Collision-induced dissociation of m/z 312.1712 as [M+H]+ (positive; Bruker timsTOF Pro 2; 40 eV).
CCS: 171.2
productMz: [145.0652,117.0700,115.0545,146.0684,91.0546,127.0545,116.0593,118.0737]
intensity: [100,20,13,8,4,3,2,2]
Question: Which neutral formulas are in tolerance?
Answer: C13H24F3N3S (-1.2 ppm), C12H27Cl2N5 (-1.4 ppm), C18H21N3O2 (+1.8 ppm); 26 CHNOPSFCl formulas within 10 ppm
Question: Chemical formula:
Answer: C18H21N3O2
Question: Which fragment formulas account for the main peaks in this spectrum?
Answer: 145.0652 C10H9O+; 117.0700 C9H9+; 115.0545 C9H7+; 91.0546 C7H7+
Question: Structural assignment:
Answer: COC1CC(c2ncc[nH]2)N(CC2=Cc3ccccc3OC2)C1
Question: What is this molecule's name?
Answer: 2-[(2S,4R)-1-[(2H-chromen-3-yl)methyl]-4-methoxypyrrolidin-2-yl]-1H-imidazole
